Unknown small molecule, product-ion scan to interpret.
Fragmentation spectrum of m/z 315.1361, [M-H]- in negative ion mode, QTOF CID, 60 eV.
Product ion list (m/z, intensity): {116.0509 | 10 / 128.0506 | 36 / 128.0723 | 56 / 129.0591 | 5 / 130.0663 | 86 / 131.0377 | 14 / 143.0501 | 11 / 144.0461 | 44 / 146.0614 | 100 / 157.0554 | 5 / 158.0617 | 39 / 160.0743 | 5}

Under [M-H]-, neutral M equals 315.1361 + 1.0073 = 316.1434 Da.
46 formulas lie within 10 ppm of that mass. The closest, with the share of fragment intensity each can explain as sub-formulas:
C17H20N2O4 +3.4 ppm, 100%
C11H21N6O3P +6.6 ppm, 100%
C10H17FN8O3 +8.3 ppm, 100%
Result: C17H20N2O4 (+3.4 ppm, RDBE 9). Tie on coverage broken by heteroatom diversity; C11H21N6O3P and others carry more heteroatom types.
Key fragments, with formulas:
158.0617 C10H8NO-, loss of C7H11NO3
146.0614 C9H8NO-, loss of C8H11NO3
144.0461 C9H6NO-, loss of C8H13NO3
130.0663 C9H8N-, loss of C8H11NO4
128.0723 C6H10NO2-, loss of C11H9NO2
Note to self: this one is O=C(O)C1CCCN(C(=O)CN2C(=O)CCc3ccccc32)C1, C17H20N2O4.
Note: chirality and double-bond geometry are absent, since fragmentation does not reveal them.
